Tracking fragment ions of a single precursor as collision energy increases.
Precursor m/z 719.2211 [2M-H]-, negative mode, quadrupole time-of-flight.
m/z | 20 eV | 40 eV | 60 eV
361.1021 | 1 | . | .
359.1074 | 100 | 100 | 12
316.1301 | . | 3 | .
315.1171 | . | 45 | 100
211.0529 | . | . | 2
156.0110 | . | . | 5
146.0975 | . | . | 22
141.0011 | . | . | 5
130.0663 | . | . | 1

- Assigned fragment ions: 315.1171 C17H19N2O2S-; 146.0975 C10H12N-
- Elemental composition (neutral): C18H20N2O4S
- Translate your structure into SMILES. O=C(O)c1ccc(S(=O)(=O)NCCN2CCc3ccccc3C2)cc1
